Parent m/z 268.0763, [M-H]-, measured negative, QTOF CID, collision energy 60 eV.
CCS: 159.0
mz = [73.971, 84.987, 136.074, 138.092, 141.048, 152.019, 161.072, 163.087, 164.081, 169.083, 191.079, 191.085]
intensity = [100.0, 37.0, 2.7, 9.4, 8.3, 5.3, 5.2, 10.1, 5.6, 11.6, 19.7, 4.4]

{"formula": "C11H15N3O3S", "smiles": "O=C(O)CCC1CCCCN1C(=O)c1cnsn1"}
